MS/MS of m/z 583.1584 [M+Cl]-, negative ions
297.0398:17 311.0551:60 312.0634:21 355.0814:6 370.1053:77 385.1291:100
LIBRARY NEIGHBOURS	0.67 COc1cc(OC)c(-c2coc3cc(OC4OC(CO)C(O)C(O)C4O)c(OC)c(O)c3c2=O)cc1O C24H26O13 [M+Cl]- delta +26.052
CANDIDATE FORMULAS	C32H26ClFN6 (-0.3 ppm), C27H32O12 (-0.7 ppm), C31H33ClN2O3S (-1.9 ppm), C26H36ClF2O6P (-2.9 ppm), C18H37N4O11PS (-5.0 ppm); 287 CHNOPSFCl formulas within 5 ppm
FORMULA	C27H32O12
PRECURSOR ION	C27H32ClO12-
FRAGMENTS	385.1291 C21H21O7-; 370.1053 C20H18O7-; 355.0814 C19H15O7-; 312.0634 C17H12O6-; 311.0551 C17H11O6-; 297.0398 C16H9O6-
CLASS	Phenylpropanoids and polyketides > Flavonoids
SMILES	COc1ccc(-c2oc3c(CCC(C)(C)O)c(OC4OC(CO)C(O)C(O)C4O)cc(O)c3c(=O)c2O)cc1
NAME	Maohuoside A
INSTRUMENT	Orbitrap ID-X
COLLISION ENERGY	NCE 60%
